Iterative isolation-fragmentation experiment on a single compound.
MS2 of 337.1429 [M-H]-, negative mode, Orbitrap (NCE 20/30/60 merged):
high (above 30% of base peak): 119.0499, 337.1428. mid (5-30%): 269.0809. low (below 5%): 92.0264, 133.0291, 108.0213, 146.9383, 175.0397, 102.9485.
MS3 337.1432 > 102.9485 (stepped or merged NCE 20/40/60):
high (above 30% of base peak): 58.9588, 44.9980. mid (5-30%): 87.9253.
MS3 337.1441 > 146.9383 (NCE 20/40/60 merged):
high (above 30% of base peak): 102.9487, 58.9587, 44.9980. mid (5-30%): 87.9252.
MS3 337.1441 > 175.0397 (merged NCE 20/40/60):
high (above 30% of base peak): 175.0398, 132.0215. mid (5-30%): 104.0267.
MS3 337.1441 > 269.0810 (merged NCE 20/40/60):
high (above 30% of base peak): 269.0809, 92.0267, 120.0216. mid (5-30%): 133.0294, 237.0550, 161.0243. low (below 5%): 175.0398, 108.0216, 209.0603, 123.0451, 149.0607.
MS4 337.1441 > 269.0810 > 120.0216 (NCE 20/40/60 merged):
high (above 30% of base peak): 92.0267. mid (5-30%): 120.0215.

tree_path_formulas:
C21H21O4- -(C11H14O)-> C10H7O3-
C21H21O4- -(C5H8)-> C16H13O4- -(C9H9O2)-> C7H4O2-
1. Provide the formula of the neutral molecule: C21H22O4
2. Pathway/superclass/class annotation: Shikimates and Phenylpropanoids; Flavonoids
3. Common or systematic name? Bavachinin
4. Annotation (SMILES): COc1cc2c(cc1CC=C(C)C)C(=O)CC(c1ccc(O)cc1)O2
